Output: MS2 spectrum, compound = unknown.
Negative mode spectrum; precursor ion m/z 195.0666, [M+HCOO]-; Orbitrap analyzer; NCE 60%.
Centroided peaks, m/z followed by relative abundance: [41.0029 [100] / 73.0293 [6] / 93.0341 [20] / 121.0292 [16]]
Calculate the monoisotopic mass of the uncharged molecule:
150.0681
Ion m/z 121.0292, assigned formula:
C7H5O2-
Assigned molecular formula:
C9H10O2
In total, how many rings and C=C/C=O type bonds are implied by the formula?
5
Name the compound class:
Benzenoids > Phenols > Benzenediols
NP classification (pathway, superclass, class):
Shikimates and Phenylpropanoids / Phenylpropanoids (C6-C3) / Cinnamic acids and derivatives
Proper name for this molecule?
4-Allylpyrocatechol
Structure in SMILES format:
C=CCc1ccc(O)c(O)c1
List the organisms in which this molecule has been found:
Piper betle, Dracaena draco, Dracaena cambodiana and others
